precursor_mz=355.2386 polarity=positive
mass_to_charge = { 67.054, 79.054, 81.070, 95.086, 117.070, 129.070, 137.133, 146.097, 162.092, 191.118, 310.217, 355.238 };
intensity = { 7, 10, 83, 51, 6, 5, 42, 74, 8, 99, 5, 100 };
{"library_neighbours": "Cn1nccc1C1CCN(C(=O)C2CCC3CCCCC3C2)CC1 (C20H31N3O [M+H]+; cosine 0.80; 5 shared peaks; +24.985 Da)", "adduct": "[M+H]+", "candidate_formulas": "C22H30N2O2 (+1.7 ppm), C20H35O3P (-3.0 ppm), C16H32F2N2O4 (-4.8 ppm), C17H30F4N2O (+5.4 ppm); 32 CHNOPSFCl formulas within 10 ppm", "formula": "C22H30N2O2", "fragments": "191.118 C11H15N2O+, 146.097 C10H12N+, 81.070 C6H9+", "smiles": "NC(=O)C1(c2ccccc2)CCN(C(=O)C2CCCC3CCCCC32)C1", "instrument": "Bruker timsTOF Pro 2", "collision_energy": "stepped 20/40/60 eV", "ccs": "189.3"}
